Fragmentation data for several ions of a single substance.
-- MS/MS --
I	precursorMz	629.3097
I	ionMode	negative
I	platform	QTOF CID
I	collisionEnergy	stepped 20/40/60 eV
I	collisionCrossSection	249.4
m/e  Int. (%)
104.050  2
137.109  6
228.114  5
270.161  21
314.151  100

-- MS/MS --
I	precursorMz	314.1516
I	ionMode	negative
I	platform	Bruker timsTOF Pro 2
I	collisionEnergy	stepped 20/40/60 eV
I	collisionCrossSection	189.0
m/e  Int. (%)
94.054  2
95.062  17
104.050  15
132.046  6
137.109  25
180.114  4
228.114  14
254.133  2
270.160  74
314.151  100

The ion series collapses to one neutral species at 315.1585 from 629.3097 as [2M-H]-; 315.1589 from 314.1516 as [M-H]-.
State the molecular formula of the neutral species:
C17H21N3O3
Key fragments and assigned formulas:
from the [2M-H]- precursor, 314.151 C17H20N3O3-; 270.161 C16H20N3O-; 228.114 C13H14N3O-; 137.109 C8H13N2-
Translate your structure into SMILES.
CCCn1nc(C)c(C(=O)NCc2cccc(C(=O)O)c2)c1C
